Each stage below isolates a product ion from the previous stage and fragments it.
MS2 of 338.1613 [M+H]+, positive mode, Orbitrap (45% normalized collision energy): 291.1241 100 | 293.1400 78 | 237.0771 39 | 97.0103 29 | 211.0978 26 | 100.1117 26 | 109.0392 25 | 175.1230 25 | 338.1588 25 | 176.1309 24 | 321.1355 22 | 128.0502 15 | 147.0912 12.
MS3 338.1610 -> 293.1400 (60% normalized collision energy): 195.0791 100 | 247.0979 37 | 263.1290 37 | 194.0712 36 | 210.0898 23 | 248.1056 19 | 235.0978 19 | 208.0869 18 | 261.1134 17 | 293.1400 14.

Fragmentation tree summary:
C18H20N5O2+ -(CH3NO)-> C17H17N4O+
So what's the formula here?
C18H19N5O2
What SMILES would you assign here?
NC1(C(=O)Nc2ccc3nc(-c4ccccn4)[nH]c3c2)CCOCC1
